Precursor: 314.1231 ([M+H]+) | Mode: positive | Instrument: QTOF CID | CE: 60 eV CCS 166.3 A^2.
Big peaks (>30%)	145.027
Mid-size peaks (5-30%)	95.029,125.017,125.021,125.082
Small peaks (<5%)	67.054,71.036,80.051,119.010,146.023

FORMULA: C13H14F3N5O
SMILES: CCCC(NC(=O)Cc1cc(F)c(F)cc1F)c1nnn[nH]1
